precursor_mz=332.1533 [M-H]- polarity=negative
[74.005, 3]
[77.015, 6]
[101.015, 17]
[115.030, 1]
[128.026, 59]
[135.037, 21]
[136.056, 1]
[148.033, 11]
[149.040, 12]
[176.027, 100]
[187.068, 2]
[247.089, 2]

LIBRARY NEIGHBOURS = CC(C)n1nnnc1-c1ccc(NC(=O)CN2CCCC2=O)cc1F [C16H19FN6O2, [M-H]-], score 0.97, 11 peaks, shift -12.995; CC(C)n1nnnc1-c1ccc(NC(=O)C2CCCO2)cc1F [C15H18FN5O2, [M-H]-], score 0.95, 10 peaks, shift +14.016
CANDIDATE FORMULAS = C11H23F4N5S (-1.4 ppm), C16H20FN5O2 (+1.4 ppm), C16H23N5OS (-5.3 ppm), C14H19F4N5 (+8.8 ppm); 35 CHNOPSFCl formulas within 10 ppm
FORMULA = C16H20FN5O2
FRAGMENTS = 149.040 C9H6FO-, 148.033 C7H3FN3-
RDBE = 9
SMILES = CC(C)n1nnnc1-c1ccc(NC(=O)C2CCCOC2)cc1F
INSTRUMENT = Bruker timsTOF Pro 2
COLLISION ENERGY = 60 eV
CCS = 185.6
